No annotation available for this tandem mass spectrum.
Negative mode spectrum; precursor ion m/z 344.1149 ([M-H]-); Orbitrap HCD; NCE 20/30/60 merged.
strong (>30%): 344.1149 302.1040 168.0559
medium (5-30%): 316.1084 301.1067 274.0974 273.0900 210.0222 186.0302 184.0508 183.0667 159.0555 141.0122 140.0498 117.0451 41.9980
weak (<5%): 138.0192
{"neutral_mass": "345.1226", "precursor_ion": "C19H14N5O2-", "fragments": "302.1040 C17H12N5O-, 183.0667 C10H7N4-, 168.0559 C10H6N3-, 117.0451 C7H5N2-, 41.9980 CNO-", "neutral_losses": "C2H2O (ketene) to 302.1040", "diagnostic_ions": "41.9980 = cyanate", "formula": "C19H15N5O2", "rdbe": "15", "groups": "amide; benzene ring; pyrazole", "smiles": "CC(=O)Nc1cccc(-c2nc(-c3cccc(-c4ccn[nH]4)c3)no2)c1", "name": "N-(3-{3-[3-(1H-PYRAZOL-5-YL)PHENYL]-1,2,4-OXADIAZOL-5-YL}PHENYL)ACETAMIDE"}
